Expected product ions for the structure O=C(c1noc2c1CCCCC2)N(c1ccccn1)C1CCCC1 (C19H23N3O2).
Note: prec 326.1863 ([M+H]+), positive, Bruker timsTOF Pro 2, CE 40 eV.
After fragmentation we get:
strong (>30%): 121.040 [C6H5N2O+] 164.071 [C9H10NO2+]
medium (5-30%): 78.034 [C5H4N+] 138.092 [C8H12NO+] 240.114 [C14H14N3O+] 258.124 [C14H16N3O2+]
CCS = 180.4
